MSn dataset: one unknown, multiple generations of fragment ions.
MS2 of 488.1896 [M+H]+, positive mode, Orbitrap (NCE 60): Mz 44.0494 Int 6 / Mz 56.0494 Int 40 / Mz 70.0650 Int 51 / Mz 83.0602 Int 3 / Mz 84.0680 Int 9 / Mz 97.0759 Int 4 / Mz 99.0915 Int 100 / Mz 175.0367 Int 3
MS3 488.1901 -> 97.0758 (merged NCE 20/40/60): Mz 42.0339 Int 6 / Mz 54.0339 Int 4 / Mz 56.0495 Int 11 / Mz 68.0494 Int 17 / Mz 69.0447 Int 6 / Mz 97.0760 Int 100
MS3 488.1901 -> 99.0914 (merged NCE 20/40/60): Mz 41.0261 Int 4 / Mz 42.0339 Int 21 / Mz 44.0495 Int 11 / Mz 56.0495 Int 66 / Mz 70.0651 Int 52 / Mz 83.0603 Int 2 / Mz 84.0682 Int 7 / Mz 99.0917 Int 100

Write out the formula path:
C24H25F3N5O3+ -(C19H16F3N3O3)-> C5H9N2+
C24H25F3N5O3+ -(C19H14F3N3O3)-> C5H11N2+
Question: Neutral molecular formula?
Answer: C24H24F3N5O3
Question: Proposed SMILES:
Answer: Cc1cc(-c2nc(CN3CCNCC3)no2)cc2c1C(=O)N(Cc1ccc(OC(F)(F)F)cc1)C2
